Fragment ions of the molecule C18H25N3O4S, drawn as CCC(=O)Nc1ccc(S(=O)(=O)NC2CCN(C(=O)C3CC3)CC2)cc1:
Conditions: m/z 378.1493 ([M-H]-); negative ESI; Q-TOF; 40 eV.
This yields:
<pre>
m/z 92.0513; int 12
m/z 147.0691; int 100
m/z 148.0767; int 82
m/z 163.0634; int 18
m/z 189.1033; int 10
m/z 227.0507; int 14
m/z 310.1227; int 7
m/z 378.1504; int 82
</pre>
